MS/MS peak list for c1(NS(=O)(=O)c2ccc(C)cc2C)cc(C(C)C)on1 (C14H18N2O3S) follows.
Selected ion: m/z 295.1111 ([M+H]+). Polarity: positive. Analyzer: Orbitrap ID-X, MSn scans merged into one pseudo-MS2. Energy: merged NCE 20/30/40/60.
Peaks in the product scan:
# Product m/z  Height
295.111  100
105.070  99
123.080  56
79.054  46
159.092  43
160.099  36
103.054  27
95.049  22
161.107  20
108.057  18
51.023  18
107.049  17
145.076  15
133.076  14
172.076  12
77.038  11
